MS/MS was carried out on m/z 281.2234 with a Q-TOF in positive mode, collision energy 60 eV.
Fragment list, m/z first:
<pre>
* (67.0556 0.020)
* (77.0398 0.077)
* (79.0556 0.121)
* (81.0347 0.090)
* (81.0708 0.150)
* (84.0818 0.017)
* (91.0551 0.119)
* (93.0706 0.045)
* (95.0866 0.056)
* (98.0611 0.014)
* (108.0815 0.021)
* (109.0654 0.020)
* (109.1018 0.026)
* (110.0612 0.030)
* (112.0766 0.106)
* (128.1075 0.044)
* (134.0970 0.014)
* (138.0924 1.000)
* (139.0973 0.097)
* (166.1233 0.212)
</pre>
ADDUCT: [M+H]+
FORMULA: C16H28N2O2
SMILES: CC(CN1CCOCC1)NC(=O)C1(C2CCC2)CCC1
